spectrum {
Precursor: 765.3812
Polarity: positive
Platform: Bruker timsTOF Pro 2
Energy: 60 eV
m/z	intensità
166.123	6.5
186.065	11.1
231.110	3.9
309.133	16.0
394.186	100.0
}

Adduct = [2M+Na]+
Formula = C19H25N5O3
Groups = amide, pyrazole
Smiles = C=CCNC(=O)C1(NC(=O)c2cc(Cn3cc(C)cn3)on2)CCCCC1
